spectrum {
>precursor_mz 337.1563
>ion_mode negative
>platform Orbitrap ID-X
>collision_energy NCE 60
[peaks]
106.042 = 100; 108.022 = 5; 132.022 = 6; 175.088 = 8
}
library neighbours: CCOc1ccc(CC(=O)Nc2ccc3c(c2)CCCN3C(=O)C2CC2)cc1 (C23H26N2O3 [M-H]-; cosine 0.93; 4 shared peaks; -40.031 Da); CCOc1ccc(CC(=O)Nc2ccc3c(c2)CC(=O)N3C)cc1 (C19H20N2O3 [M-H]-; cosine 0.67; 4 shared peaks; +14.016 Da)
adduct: [M-H]-
formula: C20H22N2O3
fragments: 175.088 C10H11N2O-, 132.022 C8H4O2-, 106.042 C7H6O-
groups: amide; lactam; benzene ring
smiles: CCOc1ccc(CC(=O)Nc2cccc(N3CCCC3=O)c2)cc1
